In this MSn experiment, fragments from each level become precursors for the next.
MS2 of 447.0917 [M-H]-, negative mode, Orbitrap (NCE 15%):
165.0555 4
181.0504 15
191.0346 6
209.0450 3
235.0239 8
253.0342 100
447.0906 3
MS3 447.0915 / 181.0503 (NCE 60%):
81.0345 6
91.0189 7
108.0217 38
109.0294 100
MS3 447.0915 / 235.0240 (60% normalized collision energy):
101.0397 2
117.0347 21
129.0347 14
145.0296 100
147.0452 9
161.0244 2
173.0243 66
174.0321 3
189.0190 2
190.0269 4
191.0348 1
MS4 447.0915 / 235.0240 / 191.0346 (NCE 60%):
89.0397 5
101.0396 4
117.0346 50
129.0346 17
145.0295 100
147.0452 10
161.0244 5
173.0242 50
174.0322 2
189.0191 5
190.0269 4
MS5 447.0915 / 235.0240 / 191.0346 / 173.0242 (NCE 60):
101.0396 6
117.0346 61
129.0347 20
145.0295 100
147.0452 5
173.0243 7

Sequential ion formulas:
C21H19O11-, minus C12H10O7 gives C9H9O4-
C21H19O11-, minus C10H12O5 gives C11H7O6-, minus CO2 gives C10H7O4-, minus H2O gives C10H5O3-
What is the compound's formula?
C21H20O11
Which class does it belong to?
Cinnamic acids and derivatives / Hydroxycinnamic acids and derivatives
Structural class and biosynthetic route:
Shikimates and Phenylpropanoids; Phenylpropanoids (C6-C3)
Compound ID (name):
Cimicifugic acid B
Canonical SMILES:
COc1ccc(C=CC(=O)OC(C(=O)O)C(O)(Cc2ccc(O)c(O)c2)C(=O)O)cc1O
